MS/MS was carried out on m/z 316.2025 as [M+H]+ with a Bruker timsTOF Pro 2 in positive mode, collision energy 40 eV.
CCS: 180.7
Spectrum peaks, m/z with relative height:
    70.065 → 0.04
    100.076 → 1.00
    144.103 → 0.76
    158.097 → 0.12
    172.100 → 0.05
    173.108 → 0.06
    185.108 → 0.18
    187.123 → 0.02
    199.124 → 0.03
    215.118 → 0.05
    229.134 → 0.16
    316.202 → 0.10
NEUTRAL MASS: 315.1947
PRECURSOR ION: C18H26N3O2+
FRAGMENTS: 185.108 C12H13N2+, 144.103 C7H14NO2+, 100.076 C5H10NO+
DIAGNOSTIC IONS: 100.076 = methylene-morpholinium
FORMULA: C18H25N3O2
RDBE: 8
GROUPS: alcohol, tertiary amine, aniline nitrogen, benzene ring, pyridine, morpholine
SMILES: Cc1nc2ccccc2c(NCC(O)CN2CCOCC2)c1C
NAME: 1-[(2,3-dimethylquinolin-4-yl)amino]-3-(morpholin-4-yl)propan-2-ol
